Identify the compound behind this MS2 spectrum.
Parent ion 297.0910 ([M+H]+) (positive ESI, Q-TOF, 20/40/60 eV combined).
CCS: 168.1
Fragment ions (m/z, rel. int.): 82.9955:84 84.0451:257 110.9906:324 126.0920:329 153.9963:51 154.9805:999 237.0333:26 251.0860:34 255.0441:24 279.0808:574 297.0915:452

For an [M+H]+ ion, the uncharged species has mass 297.0910 - 1.0073 = 296.0837 Da.
48 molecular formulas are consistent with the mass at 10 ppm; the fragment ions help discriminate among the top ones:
C10H17FN2O5S -1.7 ppm, 37%
C13H16N2O4S +2.2 ppm, 100%
C11H18F2N2OS2 +2.9 ppm, 97%
C8H17ClN6O2S +5.1 ppm, 97%
C10H14F2N2O6 +5.8 ppm, 45%
Discriminating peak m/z 153.9963: C13H16N2O4S explains as C6H4NO2S+; C11H18F2N2OS2 has no candidate.
Fragments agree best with C13H16N2O4S, which has 7 rings plus double bonds and a +2.2 ppm error.
How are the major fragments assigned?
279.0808 C13H15N2O3S+, loss of water (H2O)
154.9805 C6H3O3S+, loss of C7H14N2O
153.9963 C6H4NO2S+, loss of C7H13NO2
126.0920 C7H12NO+, loss of C6H5NO3S
110.9906 C5H3OS+, loss of C8H14N2O3
84.0451 C4H6NO+, loss of C9H11NO3S
82.9955 C4H3S+, loss of C9H14N2O4
Observed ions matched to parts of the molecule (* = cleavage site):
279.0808 *C(=O)c1ccc(C(=O)NC2CCN(C(C)C)C2=O)s1
154.9805 *C(=O)c1ccc(C(=O)O)s1
153.9963 *NC(=O)c1ccc(C(*)=O)s1
126.0920 *C1CCN(C(C)C)C1=O
The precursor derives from 5-{[2-oxo-1-(propan-2-yl)pyrrolidin-3-yl]carbamoyl}thiophene-2-carboxylic acid (C13H16N2O4S), SMILES c1cc(C(=O)NC2CCN(C(C)C)C2=O)sc1C(=O)O.
